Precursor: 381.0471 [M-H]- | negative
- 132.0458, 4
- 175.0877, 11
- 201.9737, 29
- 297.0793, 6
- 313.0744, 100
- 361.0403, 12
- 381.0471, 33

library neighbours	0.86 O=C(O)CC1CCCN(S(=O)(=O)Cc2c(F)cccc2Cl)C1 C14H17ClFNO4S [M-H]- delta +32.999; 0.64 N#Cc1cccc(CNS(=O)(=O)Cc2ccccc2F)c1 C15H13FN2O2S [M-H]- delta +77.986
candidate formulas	C20H15ClN2O2S (+0.3 ppm), C17H16ClFN2O3S (-2.7 ppm), C24H12FO2P (-4.0 ppm), C19H4F2N8 (+4.4 ppm); 203 CHNOPSFCl formulas within 10 ppm
formula	C17H16ClFN2O3S
fragments	361.0403 C17H14ClN2O3S-, 201.9737 C7H5ClNO2S-, 175.0877 C10H11N2O-, 132.0458 C8H6NO-
smiles	O=C1Cc2ccccc2N1CCNS(=O)(=O)Cc1cc(Cl)ccc1F
instrument	Bruker timsTOF Pro 2
collision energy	20 eV
ccs	175.4
